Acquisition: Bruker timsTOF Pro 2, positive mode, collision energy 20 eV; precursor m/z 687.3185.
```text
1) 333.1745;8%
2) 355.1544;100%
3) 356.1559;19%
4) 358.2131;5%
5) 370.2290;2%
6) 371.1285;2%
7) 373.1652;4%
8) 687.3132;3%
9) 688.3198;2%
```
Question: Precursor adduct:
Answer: [2M+Na]+
Question: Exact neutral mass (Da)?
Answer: 332.1637
Question: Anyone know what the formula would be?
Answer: C20H20N4O
Question: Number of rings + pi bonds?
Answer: 13
